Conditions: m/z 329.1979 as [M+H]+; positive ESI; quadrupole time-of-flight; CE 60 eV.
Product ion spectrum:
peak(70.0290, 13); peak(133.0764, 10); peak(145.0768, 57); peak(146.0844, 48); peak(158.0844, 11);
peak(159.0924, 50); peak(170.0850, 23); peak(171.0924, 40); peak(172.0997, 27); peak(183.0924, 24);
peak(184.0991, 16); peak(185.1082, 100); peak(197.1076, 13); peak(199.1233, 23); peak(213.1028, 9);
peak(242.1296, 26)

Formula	C18H24N4O2
Smiles	Cc1ccc2[nH]c(C3CCCN(C(=O)N4CCOCC4)C3)nc2c1
